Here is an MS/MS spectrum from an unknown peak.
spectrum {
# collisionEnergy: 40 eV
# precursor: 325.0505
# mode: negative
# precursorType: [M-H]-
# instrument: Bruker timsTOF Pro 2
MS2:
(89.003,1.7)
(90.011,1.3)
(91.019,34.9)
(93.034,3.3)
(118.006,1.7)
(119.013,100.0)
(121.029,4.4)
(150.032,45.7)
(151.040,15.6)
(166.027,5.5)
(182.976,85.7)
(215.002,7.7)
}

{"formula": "C13H14N2O6S", "smiles": "c1(C)onc(C)c1NS(=O)(=O)c1ccc(O)c(C(=O)OC)c1", "name": "methyl 5-[(3,5-dimethyl-1,2-oxazol-4-yl)sulfamoyl]-2-hydroxybenzoate"}
